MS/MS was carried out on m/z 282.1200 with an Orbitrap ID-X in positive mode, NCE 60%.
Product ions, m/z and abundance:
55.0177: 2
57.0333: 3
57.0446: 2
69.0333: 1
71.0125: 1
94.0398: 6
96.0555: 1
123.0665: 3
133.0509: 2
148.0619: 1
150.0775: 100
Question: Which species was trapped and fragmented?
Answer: [M+H]+
Question: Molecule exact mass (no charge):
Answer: 281.1124
Question: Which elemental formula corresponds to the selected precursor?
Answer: C11H16N5O4+
Question: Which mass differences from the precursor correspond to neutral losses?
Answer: C5H8O4 (an anhydropentose) to 150.0775
Question: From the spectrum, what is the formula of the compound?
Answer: C11H15N5O4
Question: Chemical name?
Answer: N6-Methyladenosine
Question: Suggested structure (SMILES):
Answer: CNc1ncnc2c1ncn2C1OC(CO)C(O)C1O
